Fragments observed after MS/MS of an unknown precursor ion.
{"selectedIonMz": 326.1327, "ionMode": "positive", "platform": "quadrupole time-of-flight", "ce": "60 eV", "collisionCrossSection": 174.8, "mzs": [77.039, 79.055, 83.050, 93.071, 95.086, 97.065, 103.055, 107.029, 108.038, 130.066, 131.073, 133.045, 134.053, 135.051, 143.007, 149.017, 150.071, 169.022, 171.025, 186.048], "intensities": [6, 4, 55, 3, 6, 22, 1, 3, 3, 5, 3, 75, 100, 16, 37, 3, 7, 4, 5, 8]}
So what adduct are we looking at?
[M+H]+
neutral_monoisotopic_mass:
325.1245
Best-matching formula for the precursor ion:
C17H22ClFNO2+
Which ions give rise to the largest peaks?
186.048 C9H10ClFN+, 150.071 C9H9FN+, 143.007 C7H5ClF+, 134.053 C9H7F+, 133.045 C9H6F+, 97.065 C6H9O+, 95.086 C7H11+, 83.050 C5H7O+
Interpret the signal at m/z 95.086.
C7H11+
Product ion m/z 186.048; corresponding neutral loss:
C8H12O2
Is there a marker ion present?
77.039 = phenyl
Which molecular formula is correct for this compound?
C17H21ClFNO2
Rings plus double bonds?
7
Moieties:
amide; benzene ring; aryl fluoride; aryl chloride
Structural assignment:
Fc1cccc(Cl)c1C1CC1NC(=O)C(C)C1CCOCC1
Identify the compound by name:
N-[2-(2-chloro-6-fluorophenyl)cyclopropyl]-2-(oxan-4-yl)propanamide
